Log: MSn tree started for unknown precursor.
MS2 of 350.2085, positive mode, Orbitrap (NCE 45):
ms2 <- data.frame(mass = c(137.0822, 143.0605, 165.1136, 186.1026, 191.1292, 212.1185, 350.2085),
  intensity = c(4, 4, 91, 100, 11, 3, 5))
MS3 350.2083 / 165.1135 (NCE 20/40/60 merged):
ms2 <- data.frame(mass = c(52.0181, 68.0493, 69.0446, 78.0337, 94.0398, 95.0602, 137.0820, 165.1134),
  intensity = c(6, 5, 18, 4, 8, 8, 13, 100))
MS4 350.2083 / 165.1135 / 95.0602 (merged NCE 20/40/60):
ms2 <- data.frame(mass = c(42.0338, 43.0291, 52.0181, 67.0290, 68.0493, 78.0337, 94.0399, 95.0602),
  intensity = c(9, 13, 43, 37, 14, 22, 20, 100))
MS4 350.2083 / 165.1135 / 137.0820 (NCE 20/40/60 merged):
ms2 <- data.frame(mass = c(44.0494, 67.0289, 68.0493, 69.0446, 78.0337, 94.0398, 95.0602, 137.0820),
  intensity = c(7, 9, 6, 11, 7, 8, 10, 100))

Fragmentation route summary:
C19H24N7+, minus C11H11N3 gives C8H13N4+, minus C2H4 gives C6H9N4+
Selected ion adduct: [M+H]+
Molecular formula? C19H23N7
Structural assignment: CCNc1ccnc(N2CCN(c3nc4ccccc4nc3C)CC2)n1
